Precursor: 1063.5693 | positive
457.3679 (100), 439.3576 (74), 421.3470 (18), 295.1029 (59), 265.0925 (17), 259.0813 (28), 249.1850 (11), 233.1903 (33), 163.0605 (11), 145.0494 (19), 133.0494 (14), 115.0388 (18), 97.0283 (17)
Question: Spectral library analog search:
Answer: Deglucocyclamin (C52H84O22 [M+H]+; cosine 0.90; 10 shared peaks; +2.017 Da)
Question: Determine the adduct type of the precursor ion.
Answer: [M+H]+
Question: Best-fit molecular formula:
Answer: C52H86O22
Question: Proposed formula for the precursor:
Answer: C52H87O22+
Question: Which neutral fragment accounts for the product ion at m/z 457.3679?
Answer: C22H38O19
Question: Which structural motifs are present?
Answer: alcohol; glycoside
Question: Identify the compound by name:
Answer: desglucoanagalloside B
Question: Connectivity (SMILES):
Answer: CC1(C)CCC23COC4(CCC5C6(C)CCC(OC7OCC(OC8OC(CO)C(O)C(O)C8OC8OCC(O)C(O)C8O)C(O)C7OC7OC(CO)C(O)C(O)C7O)C(C)(CO)C6CCC5(C)C4(C)CC2O)C3C1
Question: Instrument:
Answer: Orbitrap ID-X
Question: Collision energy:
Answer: NCE 20
